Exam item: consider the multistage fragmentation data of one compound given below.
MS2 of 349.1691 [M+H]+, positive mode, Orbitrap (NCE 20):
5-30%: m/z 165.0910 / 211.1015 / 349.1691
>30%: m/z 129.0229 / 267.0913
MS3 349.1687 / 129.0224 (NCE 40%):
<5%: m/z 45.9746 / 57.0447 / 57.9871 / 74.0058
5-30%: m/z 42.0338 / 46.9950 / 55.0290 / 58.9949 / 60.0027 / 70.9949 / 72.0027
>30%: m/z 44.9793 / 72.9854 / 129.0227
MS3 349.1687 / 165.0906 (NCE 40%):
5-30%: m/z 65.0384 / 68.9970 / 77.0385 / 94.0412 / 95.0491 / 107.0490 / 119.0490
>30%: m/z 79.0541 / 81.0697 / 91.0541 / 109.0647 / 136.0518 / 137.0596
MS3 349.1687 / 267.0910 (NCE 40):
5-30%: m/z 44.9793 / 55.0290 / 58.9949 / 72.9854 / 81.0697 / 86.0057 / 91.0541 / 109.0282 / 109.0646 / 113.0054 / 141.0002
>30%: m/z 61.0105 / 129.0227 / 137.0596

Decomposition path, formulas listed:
C17H25N4O2S+, minus C14H20O2 gives C3H5N4S+
C17H25N4O2S+, minus C7H12N4S gives C10H13O2+
C17H25N4O2S+, minus C6H10 gives C11H15N4O2S+
Chemical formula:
C17H24N4O2S
Propose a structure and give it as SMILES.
CCOc1ccc(OCCSc2nnnn2C2CCCCC2)cc1
Any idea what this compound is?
1-Cyclohexyl-5-[2-(4-ethoxy-phenoxy)-ethylsulfanyl]-1H-tetrazole
